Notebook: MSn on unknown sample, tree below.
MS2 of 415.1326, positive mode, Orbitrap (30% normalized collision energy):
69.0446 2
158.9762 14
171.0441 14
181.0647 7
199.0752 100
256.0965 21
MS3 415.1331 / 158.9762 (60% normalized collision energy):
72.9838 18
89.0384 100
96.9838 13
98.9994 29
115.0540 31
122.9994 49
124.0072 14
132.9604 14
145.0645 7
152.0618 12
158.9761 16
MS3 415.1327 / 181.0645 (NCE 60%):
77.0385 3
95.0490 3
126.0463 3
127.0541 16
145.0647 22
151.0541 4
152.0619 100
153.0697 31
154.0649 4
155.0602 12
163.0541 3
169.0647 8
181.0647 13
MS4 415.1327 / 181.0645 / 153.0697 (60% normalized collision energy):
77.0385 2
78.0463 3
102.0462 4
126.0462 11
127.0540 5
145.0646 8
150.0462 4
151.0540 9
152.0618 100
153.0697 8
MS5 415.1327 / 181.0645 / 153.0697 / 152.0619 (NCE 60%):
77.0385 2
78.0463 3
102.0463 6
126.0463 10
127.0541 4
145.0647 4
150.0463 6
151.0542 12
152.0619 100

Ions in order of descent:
C21H23N2O5S+, minus C8H14N2O4S gives C13H9O+, minus CO gives C12H9+, minus H gives C12H8+
{"adduct": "[M+H]+", "formula": "C21H22N2O5S", "class": "Amino acids, peptides, and analogues", "name": "nafcillin", "smiles": "CCOc1ccc2ccccc2c1C(=O)NC1C(=O)N2C1SC(C)(C)C2C(=O)O"}
